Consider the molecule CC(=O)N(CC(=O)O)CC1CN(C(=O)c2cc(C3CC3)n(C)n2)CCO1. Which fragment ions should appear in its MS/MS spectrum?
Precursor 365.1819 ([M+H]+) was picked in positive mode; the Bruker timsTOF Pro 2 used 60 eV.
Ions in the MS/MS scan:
80.050 = 20% "C5H6N+"
81.046 = 5% "C4H5N2+"
94.066 = 8% "C6H8N+"
121.077 = 3% "C7H9N2+"
149.072 = 100% "C8H9N2O+"
